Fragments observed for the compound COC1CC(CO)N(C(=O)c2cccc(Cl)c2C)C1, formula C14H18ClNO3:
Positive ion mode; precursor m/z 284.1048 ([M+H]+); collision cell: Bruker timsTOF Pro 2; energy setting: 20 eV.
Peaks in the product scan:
(82.066, 32) C5H8N+;(114.092, 296) C6H12NO+;(125.016, 23) C7H6Cl+;(153.011, 999) C8H6ClO+;(266.096, 90) C14H17ClNO2+;
(284.106, 327) C14H19ClNO3+
CCS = 161.6
